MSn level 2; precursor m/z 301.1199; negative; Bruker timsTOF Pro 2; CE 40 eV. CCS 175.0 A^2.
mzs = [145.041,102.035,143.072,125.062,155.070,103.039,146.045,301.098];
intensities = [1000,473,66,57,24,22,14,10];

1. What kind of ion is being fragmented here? [M-H]-
2. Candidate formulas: C16H18N2O4 (+1.7 ppm), C9H23FN4O2S2 (+8.4 ppm), C11H24F2N2OS2 (-8.7 ppm), C10H23ClN2O6 (+9.0 ppm), C9H23N2O7P (+9.6 ppm); 41 CHNOPSFCl formulas within 10 ppm
3. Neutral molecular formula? C16H18N2O4
4. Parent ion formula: C16H17N2O4-
5. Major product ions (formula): 145.041 C8H5N2O-; 143.072 C7H11O3-; 125.062 C7H9O2-; 102.035 C7H4N-
6. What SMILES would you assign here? N#Cc1ccc(C(=O)NCC(C(=O)O)C2CCOCC2)cc1
